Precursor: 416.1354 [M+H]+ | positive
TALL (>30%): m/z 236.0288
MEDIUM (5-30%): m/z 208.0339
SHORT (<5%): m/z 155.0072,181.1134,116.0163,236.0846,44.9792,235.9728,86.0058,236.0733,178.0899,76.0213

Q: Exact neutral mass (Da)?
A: 415.1278
Q: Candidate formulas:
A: C14H18F5N5O4 (+0.6 ppm), C20H19F2N5OS (+0.7 ppm), C16H22ClF4N3O3 (-1.1 ppm), C19H23F2NO5S (+3.9 ppm), C20H22FN5S2 (-4.7 ppm); 88 CHNOPSFCl formulas within 5 ppm
Q: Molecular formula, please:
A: C20H19F2N5OS
Q: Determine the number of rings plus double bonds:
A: 13
Q: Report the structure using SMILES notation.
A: Cc1nc(Nc2ccc(F)cn2)sc1C(=O)N1CCN(c2ccc(F)cc2)CC1
Q: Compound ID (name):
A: 5-FLUORO-N-{5-[4-(4-FLUOROPHENYL)PIPERAZINE-1-CARBONYL]-4-METHYL-1,3-THIAZOL-2-YL}PYRIDIN-2-AMINE
Q: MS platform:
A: Orbitrap ID-X
Q: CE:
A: NCE 45%
